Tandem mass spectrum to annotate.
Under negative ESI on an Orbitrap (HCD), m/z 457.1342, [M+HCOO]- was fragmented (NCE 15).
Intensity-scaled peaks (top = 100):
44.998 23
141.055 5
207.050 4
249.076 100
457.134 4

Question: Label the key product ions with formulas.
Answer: 249.076 C13H13O5-; 44.998 CHO2-
Question: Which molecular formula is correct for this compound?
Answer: C19H24O10
Question: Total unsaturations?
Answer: 8
Question: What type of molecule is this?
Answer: Coumarins and derivatives / Coumarin glycosides
Question: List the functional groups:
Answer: alcohol, methoxy, glycoside, benzene ring
Question: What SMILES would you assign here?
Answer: COc1cc(C)c2c(OC)c(C)c(=O)oc2c1OC1OC(CO)C(O)C(O)C1O
